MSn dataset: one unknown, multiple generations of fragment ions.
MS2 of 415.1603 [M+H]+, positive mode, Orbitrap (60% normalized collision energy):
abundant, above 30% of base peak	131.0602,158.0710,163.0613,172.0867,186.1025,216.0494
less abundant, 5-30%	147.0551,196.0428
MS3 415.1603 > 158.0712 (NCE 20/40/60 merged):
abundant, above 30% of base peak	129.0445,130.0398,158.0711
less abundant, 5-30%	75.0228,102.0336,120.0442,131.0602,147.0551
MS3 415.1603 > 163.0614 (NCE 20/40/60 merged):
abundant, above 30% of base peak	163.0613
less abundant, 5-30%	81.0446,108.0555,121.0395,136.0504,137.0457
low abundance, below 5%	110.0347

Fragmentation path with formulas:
C19H18F3N8+ -(C10H10F3N5)-> C9H8N3+
{"formula": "C19H17F3N8", "smiles": "FC(F)(F)c1nnc2ccc(N3CCCN(c4cnc5ccccc5n4)CC3)nn12"}
